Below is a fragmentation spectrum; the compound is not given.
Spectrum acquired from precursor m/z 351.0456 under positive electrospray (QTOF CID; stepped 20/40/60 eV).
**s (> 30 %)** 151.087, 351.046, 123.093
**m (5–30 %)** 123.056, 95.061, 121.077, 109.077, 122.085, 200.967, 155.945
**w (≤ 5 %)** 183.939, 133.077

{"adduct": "[M+H]+", "formula": "C14H15BrN4O2", "smiles": "C1(NC(=O)c2ccncc2Br)(c2nc(C)c[nH]2)CCOC1"}
